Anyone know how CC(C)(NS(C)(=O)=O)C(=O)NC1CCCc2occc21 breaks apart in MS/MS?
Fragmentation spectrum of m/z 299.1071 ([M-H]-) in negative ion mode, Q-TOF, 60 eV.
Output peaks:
over 30%: m/z 78.973 [HNO2S-] 93.997 [CH4NO2S-] 101.072 [C4H9N2O-]
5 to 30%: m/z 63.961 [O2S-] 77.039 [C6H5-] 91.031 108.044 [C6H6NO-] 116.052 [C8H6N-] 134.027 [C4H8NO2S-] 176.071 [C10H10NO2-]
up to 5%: m/z 193.100 [C7H17N2O2S-]
